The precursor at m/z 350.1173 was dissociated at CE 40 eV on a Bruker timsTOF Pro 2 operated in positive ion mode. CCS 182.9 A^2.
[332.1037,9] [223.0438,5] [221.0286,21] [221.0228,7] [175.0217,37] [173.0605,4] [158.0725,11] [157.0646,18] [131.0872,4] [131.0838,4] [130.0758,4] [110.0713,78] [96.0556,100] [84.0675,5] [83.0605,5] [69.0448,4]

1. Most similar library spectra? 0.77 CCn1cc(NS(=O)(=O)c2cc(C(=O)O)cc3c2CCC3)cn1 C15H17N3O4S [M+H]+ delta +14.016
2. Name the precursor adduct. [M+H]+
3. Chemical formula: C16H19N3O4S
4. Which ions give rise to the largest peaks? 221.0286 C11H9O3S+, 175.0217 C10H7OS+, 157.0646 C11H9O+, 110.0713 C5H8N3+, 96.0556 C4H6N3+
5. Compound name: 4-[(1-ethyl-1H-pyrazol-4-yl)sulfamoyl]-5,6,7,8-tetrahydronaphthalene-2-carboxylic acid
6. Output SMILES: CCn1cc(NS(=O)(=O)c2cc(C(=O)O)cc3c2CCCC3)cn1
